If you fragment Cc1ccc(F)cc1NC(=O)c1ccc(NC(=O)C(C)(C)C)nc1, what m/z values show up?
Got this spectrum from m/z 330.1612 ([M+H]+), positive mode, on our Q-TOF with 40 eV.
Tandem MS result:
productMz = [330.1614,256.0885,247.0997,246.1041,229.0777,211.0670,184.0565,152.0513,131.0245,124.0564,121.0400,95.0608,94.0527,93.0452,78.0344];
h = [2,29,21,100,40,18,2,9,4,4,51,4,3,6,3];
ion = ["C18H21FN3O2+","C14H11FN3O+","","C13H13FN3O+","C13H10FN2O+","C13H8FN2+","","C8H7FNO+","C7H3N2O+","C7H7FN+","C6H5N2O+","C5H7N2+","C5H6N2+","C5H5N2+",""]
CCS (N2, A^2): 186.9
